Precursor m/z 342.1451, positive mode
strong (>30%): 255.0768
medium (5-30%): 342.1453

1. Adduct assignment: [M+H]+
2. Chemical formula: C18H19N3O4
3. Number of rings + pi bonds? 11
4. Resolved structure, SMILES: Cn1c(C(=O)Nc2ccc(C(=O)N3CCOCC3)cc2)cccc1=O
5. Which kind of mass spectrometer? Bruker timsTOF Pro 2
6. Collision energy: 20 eV
7. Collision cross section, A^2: 174.5
